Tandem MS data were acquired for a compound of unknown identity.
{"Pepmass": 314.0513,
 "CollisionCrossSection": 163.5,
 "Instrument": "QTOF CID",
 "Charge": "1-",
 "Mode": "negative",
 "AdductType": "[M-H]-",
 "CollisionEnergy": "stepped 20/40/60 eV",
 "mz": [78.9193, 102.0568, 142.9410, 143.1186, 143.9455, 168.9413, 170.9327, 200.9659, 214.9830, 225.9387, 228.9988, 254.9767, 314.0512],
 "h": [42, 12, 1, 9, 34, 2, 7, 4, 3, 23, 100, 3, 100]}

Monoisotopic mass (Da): 315.0582. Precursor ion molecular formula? C12H17BrN3O2-. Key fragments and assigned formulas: 228.9988 C8H10BrN2O-; 225.9387 C7H3BrN2O2-; 200.9659 C6H6BrN2O-; 170.9327 C5H2BrNO-; 143.9455 C4H3BrN-; 143.1186 C7H15N2O-; 78.9193 Br-. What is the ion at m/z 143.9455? C4H3BrN-. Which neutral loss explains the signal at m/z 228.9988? C4H7NO. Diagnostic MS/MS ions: 78.9193 = bromide. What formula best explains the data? C12H18BrN3O2. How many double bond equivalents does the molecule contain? 5. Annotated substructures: amide, aryl bromide. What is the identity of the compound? 2-[1-(4-bromo-1H-pyrrol-2-yl)-N-ethylformamido]-N-(propan-2-yl)acetamide. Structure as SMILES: CCN(CC(=O)NC(C)C)C(=O)c1cc(Br)c[nH]1.
